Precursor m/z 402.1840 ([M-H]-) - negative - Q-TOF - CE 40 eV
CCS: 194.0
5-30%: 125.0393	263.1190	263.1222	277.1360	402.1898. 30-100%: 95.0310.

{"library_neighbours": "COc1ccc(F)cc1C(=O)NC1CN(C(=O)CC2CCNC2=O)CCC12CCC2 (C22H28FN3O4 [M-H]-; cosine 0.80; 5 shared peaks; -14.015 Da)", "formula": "C21H26FN3O4", "smiles": "COc1ccc(F)cc1C(=O)NC1CN(C(=O)CC2CCNC2=O)CC2(CC2)C1"}
